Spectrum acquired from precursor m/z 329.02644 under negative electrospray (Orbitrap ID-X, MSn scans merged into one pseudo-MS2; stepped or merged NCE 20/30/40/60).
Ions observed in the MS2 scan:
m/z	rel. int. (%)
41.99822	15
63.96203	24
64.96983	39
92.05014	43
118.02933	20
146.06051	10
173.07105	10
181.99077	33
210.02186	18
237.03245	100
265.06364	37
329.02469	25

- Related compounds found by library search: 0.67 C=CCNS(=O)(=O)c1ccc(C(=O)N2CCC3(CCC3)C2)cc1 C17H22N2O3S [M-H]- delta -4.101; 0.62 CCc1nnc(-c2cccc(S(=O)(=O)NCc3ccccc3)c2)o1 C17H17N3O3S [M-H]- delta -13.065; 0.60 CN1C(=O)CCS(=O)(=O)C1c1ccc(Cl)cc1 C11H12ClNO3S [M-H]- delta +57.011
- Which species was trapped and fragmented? [M-H]-
- Neutral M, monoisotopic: 330.0344
- Candidate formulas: C15H10F4O2S (-0.1 ppm), C12H14N2O5S2 (-2.1 ppm), C12H8F6O4 (+3.1 ppm), C12H11F5O3S (-3.6 ppm), C16H12ClN2O2P (+3.7 ppm); 54 CHNOPSFCl formulas within 5 ppm
- MolecularFormula: C12H14N2O5S2
- Major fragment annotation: 237.03245 C10H9N2O3S-; 92.05014 C6H6N-; 64.96983 HO2S-
- Which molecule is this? N-cyclopropyl-4-(1,1-dioxido-3-oxo-2-isothiazolidinyl)benzenesulfonamide
- What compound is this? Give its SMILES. O=C1CCS(=O)(=O)N1c1ccc(S(=O)(=O)NC2CC2)cc1
